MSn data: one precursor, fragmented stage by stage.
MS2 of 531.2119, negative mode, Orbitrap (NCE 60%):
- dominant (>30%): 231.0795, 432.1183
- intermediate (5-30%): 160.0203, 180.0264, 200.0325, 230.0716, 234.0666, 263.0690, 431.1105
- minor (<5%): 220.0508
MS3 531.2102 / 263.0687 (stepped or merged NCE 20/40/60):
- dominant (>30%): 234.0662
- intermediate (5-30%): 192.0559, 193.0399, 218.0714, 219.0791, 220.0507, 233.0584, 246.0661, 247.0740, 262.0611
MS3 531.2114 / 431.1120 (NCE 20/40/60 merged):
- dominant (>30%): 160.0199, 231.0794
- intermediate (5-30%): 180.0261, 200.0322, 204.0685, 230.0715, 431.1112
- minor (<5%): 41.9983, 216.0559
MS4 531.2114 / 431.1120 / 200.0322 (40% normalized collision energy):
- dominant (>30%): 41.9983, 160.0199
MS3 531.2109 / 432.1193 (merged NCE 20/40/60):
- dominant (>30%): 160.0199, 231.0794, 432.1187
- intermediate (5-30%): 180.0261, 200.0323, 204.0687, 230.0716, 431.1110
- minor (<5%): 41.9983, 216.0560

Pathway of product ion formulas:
C29H26F3N6O-, minus C5H12N2 gives C24H14F3N4O-
ADDUCT: [M-H]-
FORMULA: C29H27F3N6O
SMILES: Cc1ccc(C(=O)Nc2ccc(CN3CCN(C)CC3)c(C(F)(F)F)c2)cc1C#Cc1cnc2cccnn12
NAME: Ponatinib
